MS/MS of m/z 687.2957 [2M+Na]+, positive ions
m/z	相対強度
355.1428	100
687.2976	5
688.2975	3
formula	C21H20N2O2
instrument	Bruker timsTOF Pro 2
collision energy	20 eV
ccs	262.1
